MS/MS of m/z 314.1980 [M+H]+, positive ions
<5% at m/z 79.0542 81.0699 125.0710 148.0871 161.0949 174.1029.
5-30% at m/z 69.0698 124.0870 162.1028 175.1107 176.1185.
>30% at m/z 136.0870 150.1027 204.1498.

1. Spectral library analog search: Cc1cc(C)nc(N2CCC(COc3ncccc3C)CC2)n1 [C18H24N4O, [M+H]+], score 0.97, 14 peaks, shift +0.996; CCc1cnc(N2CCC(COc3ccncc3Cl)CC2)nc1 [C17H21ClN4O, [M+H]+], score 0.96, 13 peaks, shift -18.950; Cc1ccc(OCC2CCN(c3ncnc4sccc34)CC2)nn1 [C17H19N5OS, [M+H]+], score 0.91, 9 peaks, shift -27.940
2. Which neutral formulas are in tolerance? C17H23N5O (+1.5 ppm), C13H28FNO6 (+2.1 ppm), C17H31NS2 (+3.0 ppm), C9H27N7O3S (+3.6 ppm), C16H28ClN3O (-4.4 ppm); 8 CHNOPSFCl formulas within 5 ppm
3. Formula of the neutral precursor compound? C17H23N5O
4. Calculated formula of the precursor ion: C17H24N5O+
5. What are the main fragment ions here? 204.1498 C12H18N3+; 150.1027 C8H12N3+; 136.0870 C7H10N3+
6. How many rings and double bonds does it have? 9
7. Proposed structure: CCc1cnc(N2CCC(COc3ccc(C)nn3)CC2)nc1
8. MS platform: Orbitrap ID-X
9. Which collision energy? NCE 60%
